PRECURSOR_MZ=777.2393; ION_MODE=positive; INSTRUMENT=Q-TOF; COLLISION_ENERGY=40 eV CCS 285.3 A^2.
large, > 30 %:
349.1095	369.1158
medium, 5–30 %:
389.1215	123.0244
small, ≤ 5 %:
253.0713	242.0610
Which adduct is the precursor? [2M+H]+
Suggest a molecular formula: C19H15F3N4O2
2D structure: Cc1[nH]nc(C(F)F)c1NC(=O)c1cccc(NC(=O)c2ccc(F)cc2)c1
